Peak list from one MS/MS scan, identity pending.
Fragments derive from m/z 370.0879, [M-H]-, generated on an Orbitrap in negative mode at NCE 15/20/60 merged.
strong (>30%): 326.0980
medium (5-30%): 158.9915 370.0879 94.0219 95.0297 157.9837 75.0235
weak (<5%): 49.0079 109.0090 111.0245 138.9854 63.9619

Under [M-H]-, neutral M equals 370.0879 + 1.0073 = 371.0952 Da.
Formula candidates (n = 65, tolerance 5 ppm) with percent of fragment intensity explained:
C15H18FN3O5S +0.2 ppm, 100%
C11H17N9O2S2 +1.4 ppm, 87%
C10H19ClFN7O3S +2.5 ppm, 98%
C12H16F3N3O7 +3.1 ppm, 96%
C15H18FN3O5S was retained as the molecular formula: +0.2 ppm, RDBE 8, best fragment agreement.
Which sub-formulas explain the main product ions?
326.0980 C14H17FN3O3S-, loss of carbon dioxide (CO2)
138.9854 C6H3O2S-, loss of C9H14FN3O3
109.0090 C6H2FO-, loss of C9H15N3O4S
95.0297 C6H4F-, loss of C9H13N3O5S
94.0219 C6H3F-, loss of C9H14N3O5S
75.0235 C6H3-, loss of C9H14FN3O5S
63.9619 O2S-, loss of C15H17FN3O3
Product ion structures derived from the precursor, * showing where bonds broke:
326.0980 *c1ccc(S(=O)(=O)Nc2c(C)nn(CCOC)c2C)cc1F
95.0297 *c1ccc(*)c(F)c1
94.0219 *c1ccc(*)c(F)c1
In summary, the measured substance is COCCn1nc(C)c(NS(=O)(=O)c2ccc(C(=O)O)c(F)c2)c1C, of composition C15H18FN3O5S.
